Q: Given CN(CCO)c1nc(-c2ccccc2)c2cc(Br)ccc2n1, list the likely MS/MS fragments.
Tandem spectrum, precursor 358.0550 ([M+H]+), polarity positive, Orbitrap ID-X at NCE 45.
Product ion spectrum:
strong (>30%): 299.0168 340.0439 [C17H15BrN3+]
medium (5-30%): 58.0648 [C3H8N+] 220.0867 300.9968 312.0129 [C15H11BrN3+] 314.0284 [C15H13BrN3+] 358.0544 [C17H17BrN3O+]
